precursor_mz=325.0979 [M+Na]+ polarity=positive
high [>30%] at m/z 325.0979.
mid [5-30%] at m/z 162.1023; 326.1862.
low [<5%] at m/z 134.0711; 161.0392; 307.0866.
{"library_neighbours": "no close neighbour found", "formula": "C16H18N2O2S", "groups": "amide; alcohol; benzene ring; thiophene", "smiles": "CCc1ccc(C(C)=NNC(=O)C(O)c2ccccc2)s1", "instrument": "Orbitrap ID-X", "collision_energy": "NCE 20/30/60 merged"}
